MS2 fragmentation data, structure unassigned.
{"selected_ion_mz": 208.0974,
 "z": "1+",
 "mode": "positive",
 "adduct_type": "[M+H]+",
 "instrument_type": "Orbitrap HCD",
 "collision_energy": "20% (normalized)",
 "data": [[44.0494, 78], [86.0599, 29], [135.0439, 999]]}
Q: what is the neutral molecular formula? C11H13NO3. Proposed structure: CC(=O)N(C)Cc1ccc2c(c1)OCO2.
